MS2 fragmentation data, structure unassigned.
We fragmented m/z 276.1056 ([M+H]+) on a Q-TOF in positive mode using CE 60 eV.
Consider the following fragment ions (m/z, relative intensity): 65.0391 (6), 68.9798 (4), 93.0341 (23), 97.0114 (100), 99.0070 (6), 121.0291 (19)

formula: C15H17NO2S
smiles: CC(C)Oc1ccc(C(=O)NCc2cccs2)cc1
